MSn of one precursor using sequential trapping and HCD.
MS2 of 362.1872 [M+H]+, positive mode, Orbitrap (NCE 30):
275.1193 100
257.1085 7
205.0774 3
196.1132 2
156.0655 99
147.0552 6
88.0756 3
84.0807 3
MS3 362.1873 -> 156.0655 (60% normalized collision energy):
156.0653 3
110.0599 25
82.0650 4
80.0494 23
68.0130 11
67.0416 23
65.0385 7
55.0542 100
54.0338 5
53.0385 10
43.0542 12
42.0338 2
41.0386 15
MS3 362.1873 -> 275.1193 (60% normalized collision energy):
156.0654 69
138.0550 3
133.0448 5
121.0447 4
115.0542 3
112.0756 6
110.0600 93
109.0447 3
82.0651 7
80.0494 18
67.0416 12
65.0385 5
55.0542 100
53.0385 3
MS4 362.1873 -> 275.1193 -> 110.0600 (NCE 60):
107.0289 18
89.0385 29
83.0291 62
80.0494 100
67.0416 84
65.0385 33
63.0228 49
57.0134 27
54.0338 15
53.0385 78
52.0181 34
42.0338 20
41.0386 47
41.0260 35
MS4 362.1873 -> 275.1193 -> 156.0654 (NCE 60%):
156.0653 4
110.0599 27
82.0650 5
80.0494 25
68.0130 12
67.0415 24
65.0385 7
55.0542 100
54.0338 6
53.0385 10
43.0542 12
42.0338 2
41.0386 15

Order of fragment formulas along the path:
C19H25FN3O3+ -(C4H9NO)-> C15H16FN2O2+ -(C9H8FNO)-> C6H8NO+
FORMULA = C19H24FN3O3
SMILES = CCCc1nc(C(=O)NCC(c2ccc(F)cc2)N2CCOCC2)co1
